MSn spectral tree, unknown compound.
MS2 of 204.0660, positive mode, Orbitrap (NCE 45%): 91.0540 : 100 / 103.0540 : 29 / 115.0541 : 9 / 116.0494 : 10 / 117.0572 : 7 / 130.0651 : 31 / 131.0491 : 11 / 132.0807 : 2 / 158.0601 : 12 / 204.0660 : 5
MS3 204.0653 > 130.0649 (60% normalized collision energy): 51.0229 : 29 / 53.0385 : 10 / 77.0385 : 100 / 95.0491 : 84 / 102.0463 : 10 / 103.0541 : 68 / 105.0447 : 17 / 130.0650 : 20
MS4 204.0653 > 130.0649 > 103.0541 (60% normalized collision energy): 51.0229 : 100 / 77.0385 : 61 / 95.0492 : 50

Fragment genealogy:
C11H10NO3+ -(C2H2O3)-> C9H8N+ -(CHN)-> C8H7+
{"adduct": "[M+H]+", "formula": "C11H9NO3", "smiles": "O=C(O)c1ncc(Cc2ccccc2)o1"}
